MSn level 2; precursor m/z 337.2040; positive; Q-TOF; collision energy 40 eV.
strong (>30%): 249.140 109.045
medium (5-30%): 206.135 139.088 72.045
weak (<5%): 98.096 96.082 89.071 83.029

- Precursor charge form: [M+H]+
- Which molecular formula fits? C17H25FN4O2
- 2D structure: NC(=O)CCNC(=O)NCC1CCN(Cc2ccccc2F)CC1
